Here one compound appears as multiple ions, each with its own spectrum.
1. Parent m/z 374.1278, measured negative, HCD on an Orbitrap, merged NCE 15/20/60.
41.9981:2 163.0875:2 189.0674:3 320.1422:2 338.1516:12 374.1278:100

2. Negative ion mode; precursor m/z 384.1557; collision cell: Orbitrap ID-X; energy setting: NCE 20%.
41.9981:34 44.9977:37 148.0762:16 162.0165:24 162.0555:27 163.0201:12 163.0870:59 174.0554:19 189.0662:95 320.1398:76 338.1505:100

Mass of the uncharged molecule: 339.1584 from 374.1278 as [M+Cl]-; 339.1575 from 384.1557 as [M+HCOO]-.
1. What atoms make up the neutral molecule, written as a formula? C19H21N3O3
2. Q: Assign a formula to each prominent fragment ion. from the [M+HCOO]- precursor, 338.1505 C19H20N3O3-; 320.1398 C19H18N3O2-; 189.0662 C10H9N2O2-; 163.0870 C9H11N2O-; 41.9981 CNO-
3. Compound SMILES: O=C(NCCNC(=O)c1ccccc1)NC1c2ccccc2CC1O
